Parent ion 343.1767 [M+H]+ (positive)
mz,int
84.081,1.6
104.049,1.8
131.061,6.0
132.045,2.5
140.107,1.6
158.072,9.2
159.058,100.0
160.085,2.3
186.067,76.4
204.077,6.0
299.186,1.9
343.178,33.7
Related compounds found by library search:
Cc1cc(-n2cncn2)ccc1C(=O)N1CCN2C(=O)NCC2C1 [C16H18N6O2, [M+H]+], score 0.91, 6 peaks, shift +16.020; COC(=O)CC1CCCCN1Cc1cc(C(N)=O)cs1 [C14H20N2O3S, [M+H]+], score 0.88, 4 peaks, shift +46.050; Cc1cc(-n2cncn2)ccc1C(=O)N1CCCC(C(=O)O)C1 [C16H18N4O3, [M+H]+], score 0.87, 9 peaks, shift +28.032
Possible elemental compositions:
C18H22N4O3 (+0.7 ppm), C12H24F2N4O5 (-6.0 ppm), C10H27ClN8OS (-6.7 ppm), C11H27N4O6P (+7.6 ppm), C14H26N6S2 (+9.9 ppm); 49 CHNOPSFCl formulas within 10 ppm
From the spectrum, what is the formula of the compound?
C18H22N4O3
Formula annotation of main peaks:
186.067 C10H8N3O+, 158.072 C9H8N3+
The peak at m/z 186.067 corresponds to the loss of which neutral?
C8H15NO2
SMILES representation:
Cc1cc(-n2cncn2)ccc1C(=O)N1CCCCC1CCC(=O)O
Which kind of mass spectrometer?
Bruker timsTOF Pro 2
Energy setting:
40 eV
CCS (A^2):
189.4
